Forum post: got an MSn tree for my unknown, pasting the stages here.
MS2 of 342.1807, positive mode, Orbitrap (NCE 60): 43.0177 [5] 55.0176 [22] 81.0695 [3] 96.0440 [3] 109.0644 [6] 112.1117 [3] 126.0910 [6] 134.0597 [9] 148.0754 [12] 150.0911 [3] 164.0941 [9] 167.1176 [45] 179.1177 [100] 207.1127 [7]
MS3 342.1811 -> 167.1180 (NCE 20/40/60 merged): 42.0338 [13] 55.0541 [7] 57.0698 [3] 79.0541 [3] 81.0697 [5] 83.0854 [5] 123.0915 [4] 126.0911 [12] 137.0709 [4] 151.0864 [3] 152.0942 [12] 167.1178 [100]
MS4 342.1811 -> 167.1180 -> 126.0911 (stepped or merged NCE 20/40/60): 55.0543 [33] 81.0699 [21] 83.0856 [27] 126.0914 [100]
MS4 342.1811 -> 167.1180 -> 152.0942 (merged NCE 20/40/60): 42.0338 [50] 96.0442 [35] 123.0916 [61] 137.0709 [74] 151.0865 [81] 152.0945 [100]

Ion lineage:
C19H24N3O3+ -(C10H9NO2)-> C9H15N2O+ -(C2H3N)-> C7H12NO+
C19H24N3O3+ -(C10H9NO2)-> C9H15N2O+ -(CH3)-> C8H12N2O+
{"adduct": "[M+H]+", "formula": "C19H23N3O3", "smiles": "CC(=O)c1cccc(NC(=O)Cn2c(C)nc(C(C)(C)C)cc2=O)c1"}
